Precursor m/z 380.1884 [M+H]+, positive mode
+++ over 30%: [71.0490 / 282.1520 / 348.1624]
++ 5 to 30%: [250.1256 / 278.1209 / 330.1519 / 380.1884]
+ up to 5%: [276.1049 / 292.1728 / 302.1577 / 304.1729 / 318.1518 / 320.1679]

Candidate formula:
C20H29NO4S
Compound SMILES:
CCC(C)(C)C1CCc2c(sc(NC(=O)C3CCCO3)c2C(=O)OC)C1
Instrument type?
Orbitrap ID-X
CE:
NCE 30%
